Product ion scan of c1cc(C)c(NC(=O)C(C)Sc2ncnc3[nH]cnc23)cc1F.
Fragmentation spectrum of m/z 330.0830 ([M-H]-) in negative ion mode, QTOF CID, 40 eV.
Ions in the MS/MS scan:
**over 30%** 151.008 [C5H3N4S-]
**5 to 30%** 92.026	117.021 [C5HN4-]	150.001	177.024 [C7H5N4S-]	205.019 [C8H5N4OS-]	242.086
**up to 5%** 119.036 [C5H3N4-]	123.997	124.057 [C7H7FN-]	145.052
